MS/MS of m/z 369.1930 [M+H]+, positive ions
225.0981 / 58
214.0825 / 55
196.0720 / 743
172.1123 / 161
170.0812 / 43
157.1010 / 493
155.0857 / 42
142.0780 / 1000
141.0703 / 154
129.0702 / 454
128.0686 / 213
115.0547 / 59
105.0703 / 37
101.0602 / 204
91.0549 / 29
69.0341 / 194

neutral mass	368.1848
candidate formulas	C20H24N4O3 (+2.4 ppm), C18H21FN8 (-4.3 ppm), C10H25ClF4N8 (+8.3 ppm), C10H28N10OS2 (-8.6 ppm), C17H26ClFN6 (-9.3 ppm); 58 CHNOPSFCl formulas within 10 ppm
formula	C20H24N4O3
smiles	COC1COCC1n1cc(C(=O)N2CC=C(c3ccccc3C)CC2)nn1
instrument	Bruker timsTOF Pro 2
collision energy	40 eV
ccs	196.4
